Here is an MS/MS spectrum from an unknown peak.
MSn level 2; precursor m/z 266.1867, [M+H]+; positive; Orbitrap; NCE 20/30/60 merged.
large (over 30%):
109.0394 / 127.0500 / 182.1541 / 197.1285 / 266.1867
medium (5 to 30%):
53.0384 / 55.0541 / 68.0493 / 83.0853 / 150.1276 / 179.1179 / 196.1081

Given [M+H]+, one obtains M = 266.1867 - 1.0073 = 265.1794 Da.
The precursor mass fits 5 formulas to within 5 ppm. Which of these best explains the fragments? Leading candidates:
C7H23N9S -1.1 ppm, 37%
C14H23N3O2 +1.5 ppm, 100%
C11H24FN3O3 -2.8 ppm, 6%
C9H24ClN7 +4.7 ppm, 9%
Since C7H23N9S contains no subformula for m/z 109.0394, and C14H23N3O2 yields C5H5N2O+, the latter is preferred.
Formula C14H23N3O2 matches the most product ion signal (+1.5 ppm, 5 rings plus double bonds).
Fragments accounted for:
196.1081 C9H14N3O2+, loss of C5H10
179.1179 C10H15N2O+, loss of C4H9NO
109.0394 C5H5N2O+, loss of C9H19NO
68.0493 C4H6N+, loss of C10H18N2O2
55.0541 C4H7+, loss of C10H17N3O2
53.0384 C4H5+, loss of C10H19N3O2
The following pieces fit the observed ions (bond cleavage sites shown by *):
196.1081 *n1nc(C(=O)N2CC(C)(O)C2)cc1C
179.1179 *C(=O)c1cc(C)n(C(CC)CC)n1
109.0394 *C(=O)c1cc(C)n(*)n1
68.0493 *N1CC(*)(C)C1
Record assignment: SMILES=CCC(CC)n1nc(C(=O)N2CC(C)(O)C2)cc1C; formula=C14H23N3O2
Some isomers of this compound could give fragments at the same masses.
